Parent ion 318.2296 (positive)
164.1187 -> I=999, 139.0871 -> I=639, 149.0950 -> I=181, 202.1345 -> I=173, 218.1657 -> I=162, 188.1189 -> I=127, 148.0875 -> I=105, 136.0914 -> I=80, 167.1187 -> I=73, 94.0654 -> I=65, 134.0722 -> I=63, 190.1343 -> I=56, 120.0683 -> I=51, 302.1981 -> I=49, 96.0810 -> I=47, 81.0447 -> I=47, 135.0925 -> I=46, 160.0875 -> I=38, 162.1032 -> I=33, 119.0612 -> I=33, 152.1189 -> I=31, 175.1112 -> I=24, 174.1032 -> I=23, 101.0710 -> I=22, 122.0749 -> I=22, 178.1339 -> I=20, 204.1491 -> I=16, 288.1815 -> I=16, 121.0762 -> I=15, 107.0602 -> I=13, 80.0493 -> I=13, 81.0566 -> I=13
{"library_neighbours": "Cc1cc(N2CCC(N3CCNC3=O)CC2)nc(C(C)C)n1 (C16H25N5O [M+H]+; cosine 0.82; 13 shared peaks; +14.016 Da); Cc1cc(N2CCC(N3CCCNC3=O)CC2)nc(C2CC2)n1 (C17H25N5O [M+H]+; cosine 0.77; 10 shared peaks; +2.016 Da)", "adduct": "[M+H]+", "formula": "C17H27N5O", "rdbe": "7", "groups": "urea; piperidine; pyrimidine", "smiles": "CC(C)(C)c1nccc(N2CCC(N3CCCNC3=O)CC2)n1", "instrument": "Bruker timsTOF Pro 2", "collision_energy": "60 eV", "ccs": "181.0"}
